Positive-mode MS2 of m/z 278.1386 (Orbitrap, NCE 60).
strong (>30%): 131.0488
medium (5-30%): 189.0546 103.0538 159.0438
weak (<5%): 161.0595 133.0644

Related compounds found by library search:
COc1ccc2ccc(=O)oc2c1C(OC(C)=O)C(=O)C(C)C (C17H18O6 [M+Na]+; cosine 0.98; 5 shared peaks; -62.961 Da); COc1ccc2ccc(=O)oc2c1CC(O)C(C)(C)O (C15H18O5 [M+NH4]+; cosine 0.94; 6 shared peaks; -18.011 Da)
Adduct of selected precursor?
[M+NH4]+
What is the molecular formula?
C15H16O4
In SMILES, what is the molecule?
c1(CC(=O)C(C)C)c(OC)ccc2ccc(=O)oc12
Identity:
Isomeranzin
Natural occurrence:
Murraya paniculata, Triphasia trifolia, Murraya exotica, Citrus wilsonii and 1 more
